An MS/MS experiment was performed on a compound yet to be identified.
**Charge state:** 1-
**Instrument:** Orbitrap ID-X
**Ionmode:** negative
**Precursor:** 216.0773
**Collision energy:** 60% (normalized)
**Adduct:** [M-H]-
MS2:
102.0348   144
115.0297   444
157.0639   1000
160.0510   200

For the [M-H]- case the neutral comes to 216.0773 + 1.0073 = 217.0846 Da.
Mass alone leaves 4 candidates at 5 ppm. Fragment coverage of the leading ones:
C8H15ClF3N +0.3 ppm, 0%
C6H12ClN7 +1.4 ppm, 0%
C11H11N3O2 -2.5 ppm, 100%
C6H11F4N3O +3.5 ppm, 67%
The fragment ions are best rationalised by C11H11N3O2 (delta -2.5 ppm, RDBE 8).
So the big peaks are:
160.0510 C8H6N3O-, loss of C3H4O
157.0639 C9H7N3-, loss of C2H3O2
Compound: Cc1nnc(-c2ccc(C(=O)O)cc2)n1C; Formula: C11H11N3O2
